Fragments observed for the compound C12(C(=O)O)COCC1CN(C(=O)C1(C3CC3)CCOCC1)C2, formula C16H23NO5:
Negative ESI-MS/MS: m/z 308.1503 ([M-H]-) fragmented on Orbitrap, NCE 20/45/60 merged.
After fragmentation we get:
41.9981 : 124 CNO- / 57.0341 : 29 C3H5O- / 82.0657 : 48 C5H8N- / 83.0497 : 37 C5H7O- / 168.1024 : 169 C9H14NO2- / 194.1181 : 108 C11H16NO2- / 234.1494 : 206 C14H20NO2- / 264.1599 : 80 C15H22NO3- / 308.1496 : 1000 C16H22NO5-
